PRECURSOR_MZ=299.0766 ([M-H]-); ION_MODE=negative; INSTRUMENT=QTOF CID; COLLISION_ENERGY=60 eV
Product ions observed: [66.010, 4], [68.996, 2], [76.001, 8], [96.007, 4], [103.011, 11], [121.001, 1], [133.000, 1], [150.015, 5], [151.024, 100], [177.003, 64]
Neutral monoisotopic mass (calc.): 300.0834
Precursor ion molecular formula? C12H10F3N4O2-
Fragmentation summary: 177.003 C4F3N4O-; 151.024 C3H2F3N4-; 103.011 C3HF2N2-; 66.010 C2N3-
Annotate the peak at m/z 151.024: C3H2F3N4-
The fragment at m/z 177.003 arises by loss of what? C8H10O
Identify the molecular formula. C12H11F3N4O2
Rings/DBs: 8
Which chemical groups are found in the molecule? amide, methoxy, benzene ring, trifluoromethyl
Assigned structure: COC(C(=O)Nc1nnc(C(F)(F)F)[nH]1)c1ccccc1
